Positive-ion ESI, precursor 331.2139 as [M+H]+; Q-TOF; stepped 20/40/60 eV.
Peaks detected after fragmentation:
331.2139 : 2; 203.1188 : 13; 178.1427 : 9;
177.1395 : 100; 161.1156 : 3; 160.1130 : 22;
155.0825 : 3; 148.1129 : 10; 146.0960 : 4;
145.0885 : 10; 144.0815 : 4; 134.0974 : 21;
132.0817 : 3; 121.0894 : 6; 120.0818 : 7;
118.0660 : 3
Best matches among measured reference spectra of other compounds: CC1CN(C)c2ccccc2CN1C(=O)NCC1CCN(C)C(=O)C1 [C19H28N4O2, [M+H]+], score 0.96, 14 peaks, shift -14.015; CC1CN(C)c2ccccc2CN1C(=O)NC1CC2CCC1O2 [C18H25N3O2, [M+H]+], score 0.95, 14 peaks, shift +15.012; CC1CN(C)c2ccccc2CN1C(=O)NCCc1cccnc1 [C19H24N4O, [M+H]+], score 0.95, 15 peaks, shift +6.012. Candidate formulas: C13H29F3N4S (+0.4 ppm), C9H28FN8O2P (+2.8 ppm), C18H26N4O2 (+3.2 ppm), C15H30N4O2S (-7.0 ppm), C13H26F4N4O (+7.1 ppm); 19 CHNOPSFCl formulas within 10 ppm. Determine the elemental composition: C18H26N4O2. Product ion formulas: 203.1188 C12H15N2O+, 177.1395 C11H17N2+, 160.1130 C11H14N+, 148.1129 C10H14N+, 134.0974 C9H12N+. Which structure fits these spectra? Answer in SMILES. CC1CN(C)c2ccccc2CN1C(=O)NCCNC(=O)C1CC1.
